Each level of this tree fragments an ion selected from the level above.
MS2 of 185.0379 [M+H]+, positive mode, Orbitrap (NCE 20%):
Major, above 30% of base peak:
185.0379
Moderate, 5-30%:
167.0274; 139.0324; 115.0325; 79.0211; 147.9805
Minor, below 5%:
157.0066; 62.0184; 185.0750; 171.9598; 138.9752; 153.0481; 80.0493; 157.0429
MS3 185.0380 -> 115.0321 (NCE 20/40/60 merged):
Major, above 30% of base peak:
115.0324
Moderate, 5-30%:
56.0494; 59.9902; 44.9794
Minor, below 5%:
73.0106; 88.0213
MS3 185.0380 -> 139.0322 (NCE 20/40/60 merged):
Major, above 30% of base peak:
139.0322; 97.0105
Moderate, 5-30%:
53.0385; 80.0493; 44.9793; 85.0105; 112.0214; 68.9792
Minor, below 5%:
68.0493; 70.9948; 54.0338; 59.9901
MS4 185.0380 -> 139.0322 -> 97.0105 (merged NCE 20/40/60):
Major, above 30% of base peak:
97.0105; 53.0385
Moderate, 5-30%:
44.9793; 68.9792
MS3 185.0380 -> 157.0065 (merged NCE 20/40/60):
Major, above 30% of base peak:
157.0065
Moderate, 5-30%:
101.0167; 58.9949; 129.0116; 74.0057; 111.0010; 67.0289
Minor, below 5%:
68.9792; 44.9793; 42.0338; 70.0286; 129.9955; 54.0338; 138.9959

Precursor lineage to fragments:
C7H9N2O2S+ -(C3H2O2)-> C4H7N2S+
C7H9N2O2S+ -(CH2O2)-> C6H7N2S+ -(CH2N2)-> C5H5S+
C7H9N2O2S+ -(C2H4)-> C5H5N2O2S+
formula	C7H8N2O2S
smiles	s1c(N)nc(C2CC2)c1C(=O)O
